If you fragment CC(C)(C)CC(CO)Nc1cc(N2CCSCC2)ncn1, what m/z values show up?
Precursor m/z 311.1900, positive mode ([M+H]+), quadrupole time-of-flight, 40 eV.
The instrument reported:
Strong	197.086
Medium	137.083	169.055	237.117	311.191
Weak	123.067	293.180
Collision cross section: 181.4
